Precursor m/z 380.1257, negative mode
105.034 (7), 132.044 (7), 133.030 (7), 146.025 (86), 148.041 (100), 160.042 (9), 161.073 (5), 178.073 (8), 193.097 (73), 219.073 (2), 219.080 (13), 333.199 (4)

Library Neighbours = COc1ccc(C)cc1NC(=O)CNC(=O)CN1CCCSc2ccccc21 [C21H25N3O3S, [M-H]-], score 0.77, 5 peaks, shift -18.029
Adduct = [M-H]-
Formula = C20H19N3O5
Precursor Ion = C20H18N3O5-
Groups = amide, imide, methoxy, benzene ring
Smiles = c1cc(OC)c(NC(=O)CNC(=O)CN2C(=O)c3ccccc3C2=O)cc1C
Instrument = Bruker timsTOF Pro 2
Collision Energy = 40 eV
Ccs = 200.7
